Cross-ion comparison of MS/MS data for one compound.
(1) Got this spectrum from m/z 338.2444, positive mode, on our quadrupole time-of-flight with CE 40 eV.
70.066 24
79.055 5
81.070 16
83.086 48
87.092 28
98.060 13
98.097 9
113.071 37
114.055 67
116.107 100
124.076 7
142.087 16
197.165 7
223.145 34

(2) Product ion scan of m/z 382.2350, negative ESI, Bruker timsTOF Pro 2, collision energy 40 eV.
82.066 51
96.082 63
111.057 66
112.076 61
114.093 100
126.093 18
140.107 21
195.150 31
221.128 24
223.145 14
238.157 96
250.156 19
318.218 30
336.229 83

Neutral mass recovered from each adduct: 337.2371 from 338.2444 as [M+H]+, 337.2368 from 382.2350 as [M+HCOO]-.
Formula	C18H31N3O3
Fragments	from the [M+HCOO]- precursor, 336.229 C18H30N3O3-; 238.157 C12H20N3O2-; 114.093 C6H12NO-; 111.057 C5H7N2O-; 96.082 C6H10N-
Smiles	O=C(C1CCCCC1)N1CCC(NC(=O)N2CCCC2CCO)C1
